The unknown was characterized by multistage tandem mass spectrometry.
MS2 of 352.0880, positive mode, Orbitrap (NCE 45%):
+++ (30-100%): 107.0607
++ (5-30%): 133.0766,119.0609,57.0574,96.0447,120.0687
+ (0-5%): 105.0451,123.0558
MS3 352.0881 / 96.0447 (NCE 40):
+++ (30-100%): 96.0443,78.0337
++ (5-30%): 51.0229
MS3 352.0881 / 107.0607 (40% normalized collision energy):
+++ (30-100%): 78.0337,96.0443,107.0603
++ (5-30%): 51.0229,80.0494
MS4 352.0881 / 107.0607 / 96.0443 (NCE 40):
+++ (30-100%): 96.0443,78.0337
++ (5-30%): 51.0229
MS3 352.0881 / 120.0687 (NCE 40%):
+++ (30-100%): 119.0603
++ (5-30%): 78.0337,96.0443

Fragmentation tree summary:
C16H19ClN3O2S+, minus C10H12ClNO2S gives C6H7N2+
C16H19ClN3O2S+, minus C9H11ClNO2S gives C7H8N2+
{"adduct": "[M+H]+", "formula": "C16H18ClN3O2S", "smiles": "c1ccc(N2CC(N(C)S(=O)(=O)c3cccc(Cl)c3C)C2)nc1"}
